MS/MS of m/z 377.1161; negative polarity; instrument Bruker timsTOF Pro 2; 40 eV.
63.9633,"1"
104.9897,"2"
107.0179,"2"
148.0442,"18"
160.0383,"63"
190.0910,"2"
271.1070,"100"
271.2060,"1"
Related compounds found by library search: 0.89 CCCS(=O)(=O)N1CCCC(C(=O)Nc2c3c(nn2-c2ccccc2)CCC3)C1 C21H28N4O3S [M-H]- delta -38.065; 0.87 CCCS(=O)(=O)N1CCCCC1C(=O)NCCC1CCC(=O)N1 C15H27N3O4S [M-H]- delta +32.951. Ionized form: [M-H]-. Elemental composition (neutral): C16H21F3N2O3S. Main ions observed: 271.1070 C13H14F3N2O-, 160.0383 C7H5F3N-, 148.0442 C5H10NO2S-. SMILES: CCCS(=O)(=O)N1CCCC(C(=O)Nc2cccc(C(F)(F)F)c2)C1.
